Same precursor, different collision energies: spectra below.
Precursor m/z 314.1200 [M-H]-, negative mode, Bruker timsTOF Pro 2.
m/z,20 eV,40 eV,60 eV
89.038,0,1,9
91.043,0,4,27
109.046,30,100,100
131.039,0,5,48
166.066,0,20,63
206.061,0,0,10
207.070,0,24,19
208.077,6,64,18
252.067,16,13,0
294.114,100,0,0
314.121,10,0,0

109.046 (C7H6F-) becomes the base peak at high energy, while 294.114 (C18H16NO3-) holds that role at low energy.
FRAGMENTS	294.114 C18H16NO3-, 252.067 C15H10NO3-, 208.077 C14H10NO-, 206.061 C14H8NO-, 109.046 C7H6F-
FORMULA	C18H18FNO3
SMILES	CC(C)OC(=O)c1ccc(NC(=O)Cc2ccccc2F)cc1
